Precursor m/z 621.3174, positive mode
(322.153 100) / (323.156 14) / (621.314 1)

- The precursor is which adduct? [2M+Na]+
- Which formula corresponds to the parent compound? C17H21N3O2
- Annotate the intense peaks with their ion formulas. 322.153 C17H21N3NaO2+
- Determine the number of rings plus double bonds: 9
- MS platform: Bruker timsTOF Pro 2
- Which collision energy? 20 eV
- Collision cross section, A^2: 236.1
